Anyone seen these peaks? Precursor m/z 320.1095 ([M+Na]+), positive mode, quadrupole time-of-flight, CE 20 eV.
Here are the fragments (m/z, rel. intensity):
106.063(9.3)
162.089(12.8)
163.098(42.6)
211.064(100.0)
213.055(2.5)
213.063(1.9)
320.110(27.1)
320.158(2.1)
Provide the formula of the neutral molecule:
C15H20FNO2S
Molecule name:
N-cyclopentyl-2-[(4-fluorophenyl)methanesulfinyl]propanamide
Write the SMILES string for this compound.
CC(C(=O)NC1CCCC1)S(=O)Cc1ccc(F)cc1
